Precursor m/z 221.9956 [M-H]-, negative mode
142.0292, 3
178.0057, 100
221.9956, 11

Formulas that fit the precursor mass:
C8H2FN3O4 (-0.3 ppm), C6H4F3N3OS (+0.7 ppm), C10H6ClNO3 (-3.3 ppm); 6 CHNOPSFCl formulas within 5 ppm
Neutral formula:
C10H6ClNO3
Losses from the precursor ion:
CO2 (carbon dioxide) to 178.0057
Present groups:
carboxylic acid, benzene ring, pyridine, aryl chloride
Which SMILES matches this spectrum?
c12ccc(Cl)cc1c(=O)c(C(=O)O)c[nH]2
MS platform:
Orbitrap ID-X
Energy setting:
30% (normalized)
